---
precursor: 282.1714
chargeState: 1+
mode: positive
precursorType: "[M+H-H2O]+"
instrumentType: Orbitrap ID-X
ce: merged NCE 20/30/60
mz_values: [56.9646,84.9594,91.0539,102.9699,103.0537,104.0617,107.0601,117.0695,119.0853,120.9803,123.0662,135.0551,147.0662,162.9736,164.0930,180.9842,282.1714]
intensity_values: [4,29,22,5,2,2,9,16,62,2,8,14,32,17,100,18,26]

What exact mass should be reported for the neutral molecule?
299.1746
Annotated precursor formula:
C16H20N5+
What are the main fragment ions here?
164.0930 C7H10N5+; 147.0662 C7H7N4+; 91.0539 C7H7+
Calculated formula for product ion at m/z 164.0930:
C7H10N5+
Neutral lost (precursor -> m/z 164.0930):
C9H10
Which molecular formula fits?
C16H21N5O
Rings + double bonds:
9
Identify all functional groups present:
amide, pyrazole
Resolved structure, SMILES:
Cn1ccc(-c2[nH]ncc2C(=O)NC2CC23CCCCC3)n1
